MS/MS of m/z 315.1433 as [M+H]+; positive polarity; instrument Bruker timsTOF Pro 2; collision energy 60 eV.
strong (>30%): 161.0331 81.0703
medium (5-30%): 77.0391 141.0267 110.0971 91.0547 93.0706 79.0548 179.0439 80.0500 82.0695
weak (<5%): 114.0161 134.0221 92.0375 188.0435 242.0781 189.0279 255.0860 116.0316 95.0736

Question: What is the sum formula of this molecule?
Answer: C14H17F3N4O
Question: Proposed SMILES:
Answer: C1CCC2CNCC12NC(=O)c1nc(C)cc(C(F)(F)F)n1
